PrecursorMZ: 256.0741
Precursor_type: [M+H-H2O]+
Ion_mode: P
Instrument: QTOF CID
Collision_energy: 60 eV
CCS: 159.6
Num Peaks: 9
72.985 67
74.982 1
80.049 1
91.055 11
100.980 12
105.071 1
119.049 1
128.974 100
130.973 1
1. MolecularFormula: C12H16ClNO4
2. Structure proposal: CCC(CC)(CNC(=O)c1ccc(Cl)o1)C(=O)O
